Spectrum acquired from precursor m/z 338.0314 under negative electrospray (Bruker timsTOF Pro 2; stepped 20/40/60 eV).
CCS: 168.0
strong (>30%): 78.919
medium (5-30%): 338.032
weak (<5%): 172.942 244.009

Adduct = [M-H]-
Neutral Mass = 339.0383
Formula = C14H15BrFN3O
Fragments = 78.919 Br-
Diagnostic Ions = 78.919 = bromide
Smiles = CC(CNC(=O)c1cc(F)ccc1Br)Cn1ccnc1
